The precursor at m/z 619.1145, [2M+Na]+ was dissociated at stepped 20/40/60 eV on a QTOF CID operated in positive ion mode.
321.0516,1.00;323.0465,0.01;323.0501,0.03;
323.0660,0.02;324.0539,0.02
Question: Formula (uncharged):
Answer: C12H14N2O5S
Question: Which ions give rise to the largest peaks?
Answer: 321.0516 C12H14N2NaO5S+
